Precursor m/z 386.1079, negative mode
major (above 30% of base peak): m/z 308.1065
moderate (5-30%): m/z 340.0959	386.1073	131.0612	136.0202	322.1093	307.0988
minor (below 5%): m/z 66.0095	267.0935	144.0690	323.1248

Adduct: [M-H]-
Neutral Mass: 387.1165
Candidate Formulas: C11H23FN5O5PS (+2.6 ppm), C11H26N5O4PS2 (-3.1 ppm), C18H18FN5O2S (-3.5 ppm); 68 CHNOPSFCl formulas within 5 ppm
Formula: C18H18FN5O2S
Fragments: 308.1065 C17H13FN4O-, 307.0988 C17H12FN4O-
Groups: methoxy; aniline nitrogen; benzene ring; aryl fluoride
Smiles: COc1cc(F)ccc1-c1ncnc(Nc2cccc(CS(C)(=N)=O)c2)n1
Name: Atuveciclib
Instrument: Orbitrap ID-X
Collision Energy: 30% (normalized)
